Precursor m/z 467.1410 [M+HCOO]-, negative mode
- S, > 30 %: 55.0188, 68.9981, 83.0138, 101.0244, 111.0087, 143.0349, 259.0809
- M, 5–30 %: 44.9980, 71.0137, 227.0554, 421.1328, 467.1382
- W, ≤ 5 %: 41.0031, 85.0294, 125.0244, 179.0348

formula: C17H26O12
fragments: 143.0349 C6H7O4-, 111.0087 C5H3O3-, 101.0244 C4H5O3-
class: Lipids and lipid-like molecules > Prenol lipids > Terpene glycosides
np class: Terpenoids; Monoterpenoids; Iridoids monoterpenoids
smiles: C1=C(C(=O)OC)C2C(O)C(O)C(CO)C2C(OC2OC(CO)C(O)C(O)C2O)O1
reported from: Nyctanthes arbor-tristis, Morinda coreia
instrument: Orbitrap ID-X, MSn scans merged into one pseudo-MS2
collision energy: stepped or merged NCE 15/20/40/60
